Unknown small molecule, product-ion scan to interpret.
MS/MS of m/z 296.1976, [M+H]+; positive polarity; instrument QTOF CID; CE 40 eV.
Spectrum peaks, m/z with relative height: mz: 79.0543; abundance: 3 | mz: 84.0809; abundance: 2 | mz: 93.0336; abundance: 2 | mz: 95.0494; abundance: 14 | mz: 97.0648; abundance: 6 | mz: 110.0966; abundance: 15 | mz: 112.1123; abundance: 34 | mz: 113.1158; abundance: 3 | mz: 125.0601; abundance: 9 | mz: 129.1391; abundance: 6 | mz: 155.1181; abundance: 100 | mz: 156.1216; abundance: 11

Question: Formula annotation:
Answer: C15H25N3O3
Question: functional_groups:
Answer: methoxy; tertiary amine; urea; piperidine; furan
Question: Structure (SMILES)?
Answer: COCC(NC(=O)NCC1CCCN(C)C1)c1ccco1
Question: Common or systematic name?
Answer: 3-[1-(furan-2-yl)-2-methoxyethyl]-1-[(1-methylpiperidin-3-yl)methyl]urea
